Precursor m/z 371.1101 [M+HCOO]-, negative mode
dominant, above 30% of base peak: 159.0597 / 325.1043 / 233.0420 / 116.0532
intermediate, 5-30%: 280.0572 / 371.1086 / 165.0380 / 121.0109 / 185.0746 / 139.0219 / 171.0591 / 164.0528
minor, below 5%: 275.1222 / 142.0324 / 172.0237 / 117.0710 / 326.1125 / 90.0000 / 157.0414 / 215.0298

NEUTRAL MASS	326.1123
CANDIDATE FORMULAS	C14H24ClFO3S (+0.1 ppm), C15H22N2O2S2 (-1.1 ppm), C23H18S (-3.1 ppm); 63 CHNOPSFCl formulas within 10 ppm
FORMULA	C15H22N2O2S2
FRAGMENTS	325.1043 C15H21N2O2S2-, 233.0420 C8H13N2O2S2-, 159.0597 C6H11N2OS-
GROUPS	urea; thioether; benzene ring
SMILES	O=C(NCCS(=O)Cc1ccccc1)NC1CCCSC1
INSTRUMENT	Bruker timsTOF Pro 2
COLLISION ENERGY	stepped 20/40/60 eV
CCS	190.0
